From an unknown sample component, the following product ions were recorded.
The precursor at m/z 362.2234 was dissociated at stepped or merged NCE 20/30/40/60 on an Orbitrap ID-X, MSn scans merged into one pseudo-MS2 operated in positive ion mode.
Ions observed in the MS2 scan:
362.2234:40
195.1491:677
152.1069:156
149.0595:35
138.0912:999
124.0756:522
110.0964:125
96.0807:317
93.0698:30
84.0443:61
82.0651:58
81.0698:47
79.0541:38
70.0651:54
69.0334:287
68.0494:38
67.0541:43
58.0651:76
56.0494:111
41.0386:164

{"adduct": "[M+H]+", "neutral_mass": "361.2166", "formula": "C20H28FN3O2", "rdbe": "8", "groups": "amide; lactam; tertiary amine; benzene ring; piperidine; aryl fluoride", "smiles": "CC(C(=O)N(C)Cc1cccc(F)c1)N1CCC(N2CCCC2=O)CC1"}
